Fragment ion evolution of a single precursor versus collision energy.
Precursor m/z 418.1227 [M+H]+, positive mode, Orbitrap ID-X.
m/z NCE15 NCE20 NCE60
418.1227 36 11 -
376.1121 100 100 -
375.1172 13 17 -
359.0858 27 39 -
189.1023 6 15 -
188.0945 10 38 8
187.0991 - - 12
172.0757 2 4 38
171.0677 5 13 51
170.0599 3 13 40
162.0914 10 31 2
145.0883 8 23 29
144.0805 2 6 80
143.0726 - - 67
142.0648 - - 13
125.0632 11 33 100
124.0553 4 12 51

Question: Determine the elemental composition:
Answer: C20H20FN3O4S
Question: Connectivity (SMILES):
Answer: CC(=O)Nc1onc(C)c1-c1ccc(C)c(S(=O)(=O)Nc2ccc(F)cc2C)c1
Question: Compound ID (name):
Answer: N-(4-{3-[(4-FLUORO-2-METHYLPHENYL)SULFAMOYL]-4-METHYLPHENYL}-3-METHYL-1,2-OXAZOL-5-YL)ACETAMIDE
